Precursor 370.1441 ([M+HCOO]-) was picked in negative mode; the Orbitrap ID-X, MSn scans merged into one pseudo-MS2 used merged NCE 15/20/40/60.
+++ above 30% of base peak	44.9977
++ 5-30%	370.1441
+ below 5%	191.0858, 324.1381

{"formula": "C15H23N3O3S", "fragments": "191.0858 C7H15N2O2S-", "smiles": "CS(=O)(=O)N1CCC(CNC(=O)NCc2ccccc2)CC1"}
